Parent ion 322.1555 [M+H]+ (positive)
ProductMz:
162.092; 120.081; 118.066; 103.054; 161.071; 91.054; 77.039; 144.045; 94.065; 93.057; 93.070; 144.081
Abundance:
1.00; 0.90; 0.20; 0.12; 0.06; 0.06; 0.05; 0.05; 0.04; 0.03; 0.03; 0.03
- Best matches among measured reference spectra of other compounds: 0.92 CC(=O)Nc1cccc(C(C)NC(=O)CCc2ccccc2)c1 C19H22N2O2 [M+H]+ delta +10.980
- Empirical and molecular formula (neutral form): C19H19N3O2
- What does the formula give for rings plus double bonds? 12
- What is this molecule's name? N-[1-(3-acetamidophenyl)ethyl]-1H-indole-2-carboxamide
- Which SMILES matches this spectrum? N(C(C)=O)c1cccc(C(C)NC(=O)c2cc3ccccc3[nH]2)c1
- Instrument: Bruker timsTOF Pro 2
- CE: 20/40/60 eV combined
- Collision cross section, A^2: 177.3
